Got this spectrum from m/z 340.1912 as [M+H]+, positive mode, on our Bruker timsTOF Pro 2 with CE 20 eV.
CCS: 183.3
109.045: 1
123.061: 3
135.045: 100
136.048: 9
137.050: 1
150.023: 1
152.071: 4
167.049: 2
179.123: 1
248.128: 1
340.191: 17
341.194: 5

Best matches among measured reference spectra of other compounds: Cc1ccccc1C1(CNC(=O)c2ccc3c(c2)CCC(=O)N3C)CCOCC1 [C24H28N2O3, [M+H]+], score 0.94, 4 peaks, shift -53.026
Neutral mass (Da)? 339.1834
From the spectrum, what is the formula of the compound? C21H25NO3
Can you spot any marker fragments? 135.045 = methylenedioxybenzyl or methoxybenzoyl
Output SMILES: c1ccc(C)c(C2(CNC(=O)c3ccc(OC)cc3)CCOCC2)c1
